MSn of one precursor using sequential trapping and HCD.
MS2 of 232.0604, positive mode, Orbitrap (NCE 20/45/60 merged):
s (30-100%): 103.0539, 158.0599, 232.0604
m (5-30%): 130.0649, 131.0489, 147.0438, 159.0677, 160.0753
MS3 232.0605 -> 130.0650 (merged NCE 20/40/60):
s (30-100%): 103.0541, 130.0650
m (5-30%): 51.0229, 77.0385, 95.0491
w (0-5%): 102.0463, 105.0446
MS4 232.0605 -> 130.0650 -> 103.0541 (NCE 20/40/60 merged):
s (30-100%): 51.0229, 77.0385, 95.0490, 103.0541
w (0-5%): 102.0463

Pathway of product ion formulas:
C12H10NO4+ -(C3H2O4)-> C9H8N+ -(CHN)-> C8H7+
Question: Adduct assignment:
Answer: [M+H]+
Question: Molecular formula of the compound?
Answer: C12H9NO4
Question: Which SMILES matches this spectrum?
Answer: C1Cc2cc(-c3cc(C(=O)O)no3)ccc2O1
